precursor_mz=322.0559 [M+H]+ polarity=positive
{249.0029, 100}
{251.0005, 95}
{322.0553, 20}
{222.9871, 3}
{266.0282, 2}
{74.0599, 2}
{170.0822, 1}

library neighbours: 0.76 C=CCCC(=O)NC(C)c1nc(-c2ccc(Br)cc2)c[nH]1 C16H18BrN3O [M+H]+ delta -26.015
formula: C14H16BrN3O
precursor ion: C14H17BrN3O+
smiles: O=C(CC)NC(C)c1nc(-c2ccc(Br)cc2)c[nH]1
name: N-{1-[4-(4-bromophenyl)-1H-imidazol-2-yl]ethyl}propanamide
instrument: Bruker timsTOF Pro 2
collision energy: 20 eV
ccs: 170.5
